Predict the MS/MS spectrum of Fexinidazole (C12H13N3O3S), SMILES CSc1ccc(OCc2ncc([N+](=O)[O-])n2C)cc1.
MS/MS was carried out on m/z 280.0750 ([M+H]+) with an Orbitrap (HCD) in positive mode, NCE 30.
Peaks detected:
strong: m/z 140.045 / 140.029 / 141.053 / 55.042
medium: m/z 111.043 / 110.047 / 233.079
weak: m/z 280.076 / 201.102 / 187.087 / 125.005 / 153.037 / 82.052 / 43.018 / 107.049
